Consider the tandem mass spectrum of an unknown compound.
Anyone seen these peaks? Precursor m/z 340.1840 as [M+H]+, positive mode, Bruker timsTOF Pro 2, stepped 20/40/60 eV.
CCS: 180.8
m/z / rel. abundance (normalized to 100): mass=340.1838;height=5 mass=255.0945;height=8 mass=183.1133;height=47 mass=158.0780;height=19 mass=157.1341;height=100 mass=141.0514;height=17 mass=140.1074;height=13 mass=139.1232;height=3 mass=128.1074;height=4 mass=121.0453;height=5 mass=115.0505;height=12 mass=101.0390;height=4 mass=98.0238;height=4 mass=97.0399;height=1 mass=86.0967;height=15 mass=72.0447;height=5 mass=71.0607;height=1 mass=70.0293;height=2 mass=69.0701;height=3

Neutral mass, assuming [M+H]+: 340.1840 - 1.0073 = 339.1767 Da.
Formula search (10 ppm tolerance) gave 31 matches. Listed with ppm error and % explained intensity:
C12H21N9O3 0.0 ppm, 81%
C14H24F3N3O3 -0.7 ppm, 87%
C17H23F2N3O2 +2.6 ppm, 100%
C14H27F2N3O2S -7.3 ppm, 87%
C16H25N3O5 -8.0 ppm, 81%
Fragment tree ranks C17H23F2N3O2 first (+2.6 ppm, RDBE 7).
Peak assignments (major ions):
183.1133 C9H15N2O2+, loss of C8H9F2N
158.0780 C8H10F2N+, loss of C9H14N2O2
157.1341 C8H17N2O+, loss of C9H7F2NO
141.0514 C8H7F2+, loss of C9H17N3O2
86.0967 C5H12N+, loss of C12H12F2N2O2
Pieces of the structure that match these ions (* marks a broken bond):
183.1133 *C(=O)NCCC(=O)NC1CCCC1
158.0780 *NCCc1cc(F)cc(F)c1
157.1341 *NCCC(=O)NC1CCCC1
141.0514 *CCc1cc(F)cc(F)c1
With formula C17H23F2N3O2, the structure that explains the spectrum is O=C(CCNC(=O)NCCc1cc(F)cc(F)c1)NC1CCCC1.
